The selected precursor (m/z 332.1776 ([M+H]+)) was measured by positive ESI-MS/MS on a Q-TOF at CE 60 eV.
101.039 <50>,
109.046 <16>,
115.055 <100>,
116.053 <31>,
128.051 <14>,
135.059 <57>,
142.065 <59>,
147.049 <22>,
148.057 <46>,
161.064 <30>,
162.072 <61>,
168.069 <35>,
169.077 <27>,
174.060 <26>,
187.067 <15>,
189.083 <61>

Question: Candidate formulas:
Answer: C18H22FN3O2 (+2.2 ppm), C8H20F3N9O2 (+3.4 ppm), C21H21N3O (+5.6 ppm), C13H20F3N7 (-8.8 ppm), C15H23F6N (-9.5 ppm); 36 CHNOPSFCl formulas within 10 ppm
Question: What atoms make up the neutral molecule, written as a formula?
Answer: C18H22FN3O2
Question: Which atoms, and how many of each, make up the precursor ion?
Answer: C18H23FN3O2+
Question: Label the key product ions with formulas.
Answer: 189.083 C11H10FN2+, 187.067 C11H8FN2+, 174.060 C10H7FN2+, 148.057 C9H7FN+, 147.049 C9H6FN+, 109.046 C7H6F+
Question: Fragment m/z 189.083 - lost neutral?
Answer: C7H13NO2
Question: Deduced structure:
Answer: CCOCC1(C(=O)NC(C)c2ccc(-n3cccn3)c(F)c2)CC1
